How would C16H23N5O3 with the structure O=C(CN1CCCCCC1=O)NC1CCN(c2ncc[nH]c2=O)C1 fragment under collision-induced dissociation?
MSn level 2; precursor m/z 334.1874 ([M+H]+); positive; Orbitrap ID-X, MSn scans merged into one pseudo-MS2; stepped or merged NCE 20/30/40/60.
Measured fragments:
```
41.0386 Th / 4
42.0338 Th / 3
44.0495 Th / 22
55.0178 Th / 3
55.0542 Th / 8
56.0494 Th / 7
67.0541 Th / 3
69.0697 Th / 5
70.0650 Th / 2
81.0697 Th / 3
98.0963 Th / 75
126.0912 Th / 96
154.0861 Th / 100
334.1874 Th / 7
```
